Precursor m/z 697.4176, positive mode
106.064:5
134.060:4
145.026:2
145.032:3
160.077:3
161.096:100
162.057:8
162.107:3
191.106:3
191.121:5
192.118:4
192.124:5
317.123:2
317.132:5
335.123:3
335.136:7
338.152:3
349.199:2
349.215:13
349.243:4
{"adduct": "[2M+H]+", "formula": "C19H28N2O4", "fragments": "162.057 C9H8NO2+, 134.060 C8H8NO+", "groups": "carboxylic acid, amide, tertiary amine, benzene ring, morpholine", "smiles": "CN(CC(=O)O)CC1CN(C(=O)c2ccccc2C(C)(C)C)CCO1", "name": "2-({[4-(2-tert-butylbenzoyl)morpholin-2-yl]methyl}(methyl)amino)acetic acid", "instrument": "Bruker timsTOF Pro 2", "collision_energy": "60 eV", "ccs": "260.4"}
